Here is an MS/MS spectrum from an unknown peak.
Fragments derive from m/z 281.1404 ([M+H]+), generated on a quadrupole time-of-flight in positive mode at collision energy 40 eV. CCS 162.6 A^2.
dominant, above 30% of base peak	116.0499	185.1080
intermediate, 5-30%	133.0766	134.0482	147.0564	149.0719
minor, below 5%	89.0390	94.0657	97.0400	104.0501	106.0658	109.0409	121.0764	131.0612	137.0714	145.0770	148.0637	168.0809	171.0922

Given [M+H]+, one obtains M = 281.1404 - 1.0073 = 280.1331 Da.
Q: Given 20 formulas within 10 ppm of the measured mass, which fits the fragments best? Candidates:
C13H17FN4O2 -1.5 ppm, 99%
C16H16N4O +2.5 ppm, 100%
C14H21N2O2P -3.4 ppm, 99%
The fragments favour C16H16N4O (+2.5 ppm; RDBE 11).
Annotated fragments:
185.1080 C12H13N2+, loss of C4H4N2O
149.0719 C8H9N2O+, loss of C8H8N2
147.0564 C8H7N2O+, loss of C8H10N2
145.0770 C9H9N2+, loss of C7H8N2O
134.0482 C7H6N2O+, loss of C9H11N2
133.0766 C8H9N2+, loss of C8H8N2O
116.0499 C8H6N+, loss of C8H11N3O
89.0390 C7H5+, loss of C9H12N4O
Assign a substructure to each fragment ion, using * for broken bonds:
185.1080 *C1CCCN1Cc1ccccc1C#N
149.0719 *CCCC(*)c1ccc(O)nn1
147.0564 *CCCC(*)c1ccc(O)nn1
145.0770 *CN(*)Cc1ccccc1C#N
We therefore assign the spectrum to c1(C2CCCN2Cc2ccccc2C#N)ccc(O)nn1, a compound of formula C16H16N4O.
A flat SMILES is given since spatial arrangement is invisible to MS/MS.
